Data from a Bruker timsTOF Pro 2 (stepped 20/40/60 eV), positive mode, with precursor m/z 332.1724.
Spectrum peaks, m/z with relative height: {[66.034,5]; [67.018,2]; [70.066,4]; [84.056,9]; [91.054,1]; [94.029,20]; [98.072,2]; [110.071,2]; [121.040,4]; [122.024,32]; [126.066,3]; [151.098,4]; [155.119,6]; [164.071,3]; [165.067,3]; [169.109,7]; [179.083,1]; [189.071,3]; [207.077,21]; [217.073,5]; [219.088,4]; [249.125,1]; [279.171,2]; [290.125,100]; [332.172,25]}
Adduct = [M+H]+
Formula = C16H21N5O3
Fragments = 290.125 C13H16N5O3+, 207.077 C10H11N2O3+, 122.024 C6H4NO2+
Neutral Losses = C3H6 (propene) to 290.125
Groups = amide, pyridine, morpholine
Smiles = CC(C)Oc1cc(C(=O)N2CCOC(c3nncn3C)C2)ccn1
